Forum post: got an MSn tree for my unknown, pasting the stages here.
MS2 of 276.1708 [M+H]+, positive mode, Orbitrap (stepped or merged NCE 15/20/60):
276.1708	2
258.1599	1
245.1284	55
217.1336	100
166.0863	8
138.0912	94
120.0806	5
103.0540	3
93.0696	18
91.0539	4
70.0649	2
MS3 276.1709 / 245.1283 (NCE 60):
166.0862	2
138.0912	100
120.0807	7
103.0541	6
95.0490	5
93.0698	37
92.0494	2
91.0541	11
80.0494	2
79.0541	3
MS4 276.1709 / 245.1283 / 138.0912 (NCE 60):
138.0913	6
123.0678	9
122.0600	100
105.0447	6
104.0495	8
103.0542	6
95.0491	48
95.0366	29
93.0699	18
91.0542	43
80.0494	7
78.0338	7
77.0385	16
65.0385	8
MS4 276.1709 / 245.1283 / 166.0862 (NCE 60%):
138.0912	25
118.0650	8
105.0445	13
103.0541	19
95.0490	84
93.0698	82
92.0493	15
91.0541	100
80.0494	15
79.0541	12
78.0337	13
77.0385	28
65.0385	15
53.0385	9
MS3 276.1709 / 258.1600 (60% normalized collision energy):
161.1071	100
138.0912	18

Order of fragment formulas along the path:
C15H22N3O2+, minus CH5N gives C14H17N2O2+
C15H22N3O2+, minus H2O gives C15H20N3O+
- Elemental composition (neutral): C15H21N3O2
- Inferred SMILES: C1CCN(C(=O)c2ccc(C(C)C)cn2)C1C(=O)NC
